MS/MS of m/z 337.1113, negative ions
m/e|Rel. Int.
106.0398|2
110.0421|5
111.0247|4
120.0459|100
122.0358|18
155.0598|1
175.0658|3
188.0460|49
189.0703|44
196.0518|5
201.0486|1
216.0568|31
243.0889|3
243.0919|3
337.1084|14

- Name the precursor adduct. [M-H]-
- Formulas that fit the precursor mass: C15H16F2N4O3 (-1.4 ppm), C18H15FN4O2 (+2.0 ppm), C8H21F3N6OS2 (+4.6 ppm); 76 CHNOPSFCl formulas within 10 ppm
- Predicted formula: C18H15FN4O2
- Peak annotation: 196.0518 C11H6N3O-; 122.0358 C5H4N3O-; 120.0459 C7H6NO-
- What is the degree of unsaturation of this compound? 13
- Groups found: amide, benzene ring, pyrazole, aryl fluoride
- Structure, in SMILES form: c1cc(C(=O)Nc2cc(C)n(-c3cccc(F)c3)n2)ccc1C(N)=O
- Instrument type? Bruker timsTOF Pro 2
- CE: 40 eV
- CCS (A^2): 188.7
